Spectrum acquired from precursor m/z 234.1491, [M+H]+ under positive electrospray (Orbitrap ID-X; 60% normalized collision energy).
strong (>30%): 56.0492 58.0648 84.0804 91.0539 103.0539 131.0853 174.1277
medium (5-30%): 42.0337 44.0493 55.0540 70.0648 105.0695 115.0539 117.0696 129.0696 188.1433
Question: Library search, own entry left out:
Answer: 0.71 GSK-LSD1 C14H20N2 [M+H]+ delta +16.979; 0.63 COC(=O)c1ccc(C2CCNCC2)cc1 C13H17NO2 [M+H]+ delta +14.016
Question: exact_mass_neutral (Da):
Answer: 233.1416
Question: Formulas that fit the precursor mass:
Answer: C14H19NO2 (+1.0 ppm), C7H19N7S (-1.9 ppm), C11H20FNO3 (-3.9 ppm), C9H20ClN5 (+4.7 ppm)
Question: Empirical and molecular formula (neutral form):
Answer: C14H19NO2
Question: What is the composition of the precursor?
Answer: C14H20NO2+
Question: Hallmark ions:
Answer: 84.0804 = tetrahydropyridinium (piperidine type)
Question: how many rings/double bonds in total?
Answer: 6
Question: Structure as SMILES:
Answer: CCN1CCC(C(=O)O)(c2ccccc2)CC1
